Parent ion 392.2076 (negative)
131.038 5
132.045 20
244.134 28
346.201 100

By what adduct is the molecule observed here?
[M+HCOO]-
Neutral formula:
C20H29NO4
Give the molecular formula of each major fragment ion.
346.201 C20H28NO4-; 244.134 C15H18NO2-; 132.045 C8H6NO-
Best-matching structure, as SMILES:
O=C(NCC1CCCC(O)C1)c1ccccc1COC1CCOCC1
Which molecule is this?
N-[(3-hydroxycyclohexyl)methyl]-2-[(oxan-4-yloxy)methyl]benzamide
Instrument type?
Bruker timsTOF Pro 2
Collision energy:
20/40/60 eV combined
CCS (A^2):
205.1
